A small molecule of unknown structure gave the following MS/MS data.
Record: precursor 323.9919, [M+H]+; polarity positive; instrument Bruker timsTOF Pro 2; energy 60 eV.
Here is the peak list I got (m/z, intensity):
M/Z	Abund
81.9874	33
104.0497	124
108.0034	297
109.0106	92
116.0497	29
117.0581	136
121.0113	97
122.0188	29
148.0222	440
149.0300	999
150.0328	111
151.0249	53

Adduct [M+H]+ -> M = 323.9919 - 1.0073 = 322.9846 Da
Elemental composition C14H10ClNO2S2 (+1.5 ppm, RDBE 10), picked from 82 formulas within 10 ppm.
The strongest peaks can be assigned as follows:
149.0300 C8H7NS+, loss of C6H4ClO2S
148.0222 C8H6NS+, loss of C6H5ClO2S
108.0034 C6H4S+, loss of C8H7ClNO2S
Formula C14H10ClNO2S2 - structure O=S(=O)(Cc1nc2ccccc2s1)c1ccc(Cl)cc1.
